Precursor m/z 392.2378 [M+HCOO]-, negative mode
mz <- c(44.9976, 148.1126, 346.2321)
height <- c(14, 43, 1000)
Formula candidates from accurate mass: C20H33N3S (+0.2 ppm), C19H35ClFNO (+1.4 ppm), C18H35FNO2P (+1.9 ppm), C17H34FN3OS (-3.1 ppm), C17H31F2N3O2 (+3.4 ppm); 7 CHNOPSFCl formulas within 5 ppm. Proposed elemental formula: C20H33N3S. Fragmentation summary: 346.2321 C20H32N3S-; 148.1126 C10H14N-. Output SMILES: CCCCc1ccc(NC(=S)NC2CC(C)(C)NC(C)(C)C2)cc1. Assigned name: N-(4-butylphenyl)-N'-(2,2,6,6-tetramethyl-4-piperidinyl)thiourea. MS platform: Orbitrap ID-X. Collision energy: 20% (normalized).
